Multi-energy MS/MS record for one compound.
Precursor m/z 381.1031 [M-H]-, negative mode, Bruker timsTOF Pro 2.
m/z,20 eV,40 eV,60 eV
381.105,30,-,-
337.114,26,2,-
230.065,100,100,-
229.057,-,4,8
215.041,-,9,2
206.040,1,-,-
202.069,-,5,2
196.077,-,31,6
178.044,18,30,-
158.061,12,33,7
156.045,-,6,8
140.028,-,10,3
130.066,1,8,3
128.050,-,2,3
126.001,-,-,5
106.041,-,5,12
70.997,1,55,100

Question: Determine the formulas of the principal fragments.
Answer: 337.114 C18H17N4OS-; 178.044 C8H8N3S-; 158.061 C10H8NO-
Question: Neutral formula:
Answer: C19H18N4O3S
Question: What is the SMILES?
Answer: C(=O)(c1sc(-c2cnn(C)c2)nc1C)N1Cc2ccccc2CC1C(=O)O
